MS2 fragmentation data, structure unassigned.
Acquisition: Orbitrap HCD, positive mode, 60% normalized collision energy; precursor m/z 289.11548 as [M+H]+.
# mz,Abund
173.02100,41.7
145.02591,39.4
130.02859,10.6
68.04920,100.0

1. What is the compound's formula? C13H15F3N2O2
2. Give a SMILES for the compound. COC1CNCC1NC(=O)c1ccccc1C(F)(F)F
